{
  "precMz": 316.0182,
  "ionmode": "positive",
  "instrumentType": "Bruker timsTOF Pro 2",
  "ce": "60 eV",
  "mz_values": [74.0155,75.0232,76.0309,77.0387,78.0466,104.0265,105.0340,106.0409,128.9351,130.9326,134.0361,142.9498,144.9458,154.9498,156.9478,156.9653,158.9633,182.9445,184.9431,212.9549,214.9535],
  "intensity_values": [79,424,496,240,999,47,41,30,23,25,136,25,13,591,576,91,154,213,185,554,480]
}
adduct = [M+H]+
formula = C12H14BrNO4
smiles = CC(C(=O)O)N(C)Cc1cc2c(cc1Br)OCO2
